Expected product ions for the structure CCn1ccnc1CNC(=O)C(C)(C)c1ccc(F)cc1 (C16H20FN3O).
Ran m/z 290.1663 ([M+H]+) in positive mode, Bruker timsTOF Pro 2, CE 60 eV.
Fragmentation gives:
+++ [30-100%]: 109.0452. ++ [5-30%]: 81.0454 83.0297 109.0765 137.0766. + [0-5%]: 97.0451.
Collision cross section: 170.1
